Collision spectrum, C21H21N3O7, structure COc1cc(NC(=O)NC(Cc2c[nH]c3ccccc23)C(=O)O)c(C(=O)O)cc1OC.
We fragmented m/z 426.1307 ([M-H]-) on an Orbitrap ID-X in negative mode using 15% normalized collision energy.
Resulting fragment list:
100.0034	2% = C3H2NO3-
186.0555	3% = C11H8NO2-
196.0605	9% = C9H10NO4-
203.0814	3% = C11H11N2O2-
222.0399	52% = C10H8NO5-
229.0610	100% = C12H9N2O3-
408.1201	4% = C21H18N3O6-
